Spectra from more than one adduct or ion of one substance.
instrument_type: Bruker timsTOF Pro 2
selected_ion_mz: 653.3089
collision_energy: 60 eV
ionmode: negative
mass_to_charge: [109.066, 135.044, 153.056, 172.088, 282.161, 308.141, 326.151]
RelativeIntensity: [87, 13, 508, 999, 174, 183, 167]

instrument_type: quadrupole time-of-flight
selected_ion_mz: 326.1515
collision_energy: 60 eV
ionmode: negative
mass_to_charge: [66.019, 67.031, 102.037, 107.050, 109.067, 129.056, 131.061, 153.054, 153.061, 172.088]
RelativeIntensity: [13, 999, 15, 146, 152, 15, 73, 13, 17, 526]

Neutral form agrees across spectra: 327.1581 from 653.3089 as [2M-H]-; 327.1588 from 326.1515 as [M-H]-.
- Formula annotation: C18H21N3O3
- Annotate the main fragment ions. from the [M-H]- precursor, 172.088 C10H10N3-; 109.067 C7H9O-; 107.050 C7H7O-; 67.031 C3H3N2-
- Structure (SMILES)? O=C(CC1(C(=O)O)CCCC1)Nc1cccc(Cn2cccn2)c1
